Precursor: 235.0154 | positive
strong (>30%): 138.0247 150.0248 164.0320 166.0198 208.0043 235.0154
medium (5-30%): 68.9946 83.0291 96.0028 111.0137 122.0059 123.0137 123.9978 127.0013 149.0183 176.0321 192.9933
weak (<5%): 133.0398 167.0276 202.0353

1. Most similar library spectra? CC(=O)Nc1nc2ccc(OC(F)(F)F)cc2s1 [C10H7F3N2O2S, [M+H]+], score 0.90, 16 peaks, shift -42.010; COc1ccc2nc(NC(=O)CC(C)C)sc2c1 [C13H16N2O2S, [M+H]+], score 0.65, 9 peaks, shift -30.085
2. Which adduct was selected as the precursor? [M+H]+
3. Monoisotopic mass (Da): 234.0075
4. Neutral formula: C8H5F3N2OS
5. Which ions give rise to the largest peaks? 166.0198 C7H6N2OS+; 150.0248 C7H6N2S+; 138.0247 C6H6N2S+
6. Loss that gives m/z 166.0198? CF3
7. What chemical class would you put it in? Benzothiazoles
8. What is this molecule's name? riluzole
9. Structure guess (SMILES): Nc1nc2ccc(OC(F)(F)F)cc2s1
10. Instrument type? Orbitrap ID-X
11. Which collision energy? 60% (normalized)
